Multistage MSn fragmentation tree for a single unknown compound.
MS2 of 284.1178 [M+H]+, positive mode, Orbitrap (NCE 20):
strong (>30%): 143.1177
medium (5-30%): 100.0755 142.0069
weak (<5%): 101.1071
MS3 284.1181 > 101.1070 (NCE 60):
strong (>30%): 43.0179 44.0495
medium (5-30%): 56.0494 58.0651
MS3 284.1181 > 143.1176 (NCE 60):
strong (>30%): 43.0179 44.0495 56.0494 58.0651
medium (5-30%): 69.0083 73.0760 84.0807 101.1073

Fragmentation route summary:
C11H18N5O2S+ -(C6H5N3O2S)-> C5H13N2+
C11H18N5O2S+ -(C4H3N3OS)-> C7H15N2O+
Formula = C11H17N5O2S
Smiles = CC(=O)N1CCCN(C(=O)Nc2nnc(C)s2)CC1
